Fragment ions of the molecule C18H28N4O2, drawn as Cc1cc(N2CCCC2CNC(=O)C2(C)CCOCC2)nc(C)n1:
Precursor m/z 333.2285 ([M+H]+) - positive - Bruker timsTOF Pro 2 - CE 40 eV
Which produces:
strong (>30%): 136.0875 [C7H10N3+] 190.1344 [C11H16N3+] 333.2292 [C18H29N4O2+]
medium (5-30%): 81.0707 [C6H9+] 99.0811 [C6H11O+] 124.0876 [C6H10N3+] 149.0960 [C10H13O+] 162.1030 [C9H12N3+] 177.1265 207.1610 [C11H19N4+] 208.1499
weak (<5%): 69.0706 [C5H9+] 107.0611 [C6H7N2+] 108.0687 [C6H8N2+] 148.0875 [C8H10N3+] 176.1189 [C10H14N3+] 194.1294
CCS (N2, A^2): 186.9
